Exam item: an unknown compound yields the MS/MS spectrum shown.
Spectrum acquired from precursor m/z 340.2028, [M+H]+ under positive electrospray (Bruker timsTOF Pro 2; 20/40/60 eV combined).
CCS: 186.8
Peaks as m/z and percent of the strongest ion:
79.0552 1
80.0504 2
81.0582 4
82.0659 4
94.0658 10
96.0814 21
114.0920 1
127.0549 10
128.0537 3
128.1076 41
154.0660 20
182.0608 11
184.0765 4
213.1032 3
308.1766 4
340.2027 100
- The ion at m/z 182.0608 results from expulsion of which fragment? C8H18N2O
- What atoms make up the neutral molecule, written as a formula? C20H25N3O2
- Structure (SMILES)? COC1CC(CN(C)C(=O)c2cncc(-c3ccccc3)c2)N(C)C1
- Which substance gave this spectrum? N-{[(2S,4S)-4-methoxy-1-methylpyrrolidin-2-yl]methyl}-N-methyl-5-phenylpyridine-3-carboxamide
